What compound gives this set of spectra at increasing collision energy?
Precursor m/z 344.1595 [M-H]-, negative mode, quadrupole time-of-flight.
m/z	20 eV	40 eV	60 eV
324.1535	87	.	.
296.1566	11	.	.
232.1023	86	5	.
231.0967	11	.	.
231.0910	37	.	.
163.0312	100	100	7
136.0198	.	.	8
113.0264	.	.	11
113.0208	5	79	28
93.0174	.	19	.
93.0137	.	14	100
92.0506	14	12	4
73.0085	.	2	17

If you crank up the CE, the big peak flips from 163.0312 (C8H4FN2O-) to 93.0137 (C6H2F-).
{"fragments": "324.1535 C19H19FN3O-; 296.1566 C18H19FN3-; 232.1023 C13H13FN2O-; 163.0312 C8H4FN2O-; 113.0208 C6H3F2-; 93.0137 C6H2F-; 92.0506 C6H6N-; 73.0085 C6H-", "formula": "C19H21F2N3O", "smiles": "O=C(NCc1cccnc1)N(Cc1cc(F)ccc1F)C1CCCC1"}
